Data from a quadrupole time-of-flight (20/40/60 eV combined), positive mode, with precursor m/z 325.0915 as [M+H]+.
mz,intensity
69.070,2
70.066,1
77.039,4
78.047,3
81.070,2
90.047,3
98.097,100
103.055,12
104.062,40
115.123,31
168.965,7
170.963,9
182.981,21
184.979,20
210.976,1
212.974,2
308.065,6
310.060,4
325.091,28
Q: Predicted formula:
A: C15H21BrN2O
Q: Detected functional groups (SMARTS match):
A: amide, primary amine, benzene ring, piperidine, aryl bromide
Q: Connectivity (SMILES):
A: CC1CC(N)CCN1C(=O)CCc1ccccc1Br
Q: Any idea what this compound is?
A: 1-(4-amino-2-methylpiperidin-1-yl)-3-(2-bromophenyl)propan-1-one
